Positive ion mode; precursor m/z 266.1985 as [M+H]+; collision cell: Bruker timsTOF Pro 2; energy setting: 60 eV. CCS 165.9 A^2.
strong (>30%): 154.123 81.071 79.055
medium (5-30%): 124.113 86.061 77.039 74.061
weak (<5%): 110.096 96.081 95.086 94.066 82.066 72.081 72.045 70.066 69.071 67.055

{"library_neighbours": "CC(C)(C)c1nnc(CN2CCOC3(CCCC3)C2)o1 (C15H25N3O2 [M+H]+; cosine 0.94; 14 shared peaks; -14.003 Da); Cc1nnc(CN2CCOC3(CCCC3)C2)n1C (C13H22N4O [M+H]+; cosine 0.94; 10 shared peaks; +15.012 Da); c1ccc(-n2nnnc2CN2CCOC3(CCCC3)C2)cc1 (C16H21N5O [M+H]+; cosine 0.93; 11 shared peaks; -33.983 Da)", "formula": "C13H23N5O", "fragments": "154.123 C9H16NO+, 81.071 C6H9+, 79.055 C6H7+", "smiles": "CCCn1nnnc1CN1CCOC2(CCCC2)C1"}
